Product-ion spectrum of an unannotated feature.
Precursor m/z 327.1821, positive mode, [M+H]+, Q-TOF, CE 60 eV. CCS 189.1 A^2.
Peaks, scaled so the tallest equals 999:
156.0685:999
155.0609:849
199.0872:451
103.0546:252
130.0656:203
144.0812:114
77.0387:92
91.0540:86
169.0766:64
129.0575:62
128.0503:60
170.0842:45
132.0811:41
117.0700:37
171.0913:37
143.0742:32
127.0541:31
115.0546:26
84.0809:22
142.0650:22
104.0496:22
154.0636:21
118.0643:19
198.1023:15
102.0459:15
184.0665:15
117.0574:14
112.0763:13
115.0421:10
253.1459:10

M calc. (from [M+H]+): 327.1821 - 1.0073 = 326.1748 Da
Within 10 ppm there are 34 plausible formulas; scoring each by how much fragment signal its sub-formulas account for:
C11H22N10S -0.4 ppm, 60%
C18H22N4O2 +1.7 ppm, 98%
C11H19FN10O +6.4 ppm, 74%
C13H20F2N8 -9.4 ppm, 61%
C14H18N10 +9.9 ppm, 85%
Peak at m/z 253.1459: consistent with C15H17N4+ from C18H22N4O2, impossible for C14H18N10.
Top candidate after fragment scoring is C18H22N4O2 at +1.7 ppm with RDBE 10.
Explained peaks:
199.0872 C12H11N2O+, loss of C6H12N2O
156.0685 C10H8N2+, loss of C8H15N2O2
155.0609 C10H7N2+, loss of C8H16N2O2
91.0540 C7H7+, loss of C11H16N4O2
77.0387 C6H5+, loss of C12H18N4O2; phenyl
Formula C18H22N4O2 - structure Cc1ccc(-n2nc(C(=O)NC3CCC(=O)N(C)C3)cc2C)cc1.
